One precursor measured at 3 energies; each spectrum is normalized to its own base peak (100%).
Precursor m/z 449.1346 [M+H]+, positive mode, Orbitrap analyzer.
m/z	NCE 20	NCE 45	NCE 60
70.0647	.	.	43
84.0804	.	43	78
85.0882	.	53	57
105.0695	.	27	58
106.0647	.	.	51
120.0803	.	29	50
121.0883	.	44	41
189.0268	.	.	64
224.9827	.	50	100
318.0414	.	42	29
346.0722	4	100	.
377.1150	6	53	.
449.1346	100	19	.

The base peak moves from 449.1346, C19H24F3N2O5S+, at the lowest energy to 224.9827, C7H4F3O3S+, at the highest.
Fragments	377.1150 C16H20F3N2O3S+, 346.0722 C15H15F3NO3S+, 318.0414 C13H11F3NO3S+, 224.9827 C7H4F3O3S+, 121.0883 C8H11N+, 120.0803 C8H10N+, 106.0647 C7H8N+, 105.0695 C8H9+
Formula	C19H23F3N2O5S
Smiles	C1C2CCC(CC13CN(C)C(=O)C(C)O3)N2S(=O)(=O)c1ccc(OC(F)(F)F)cc1
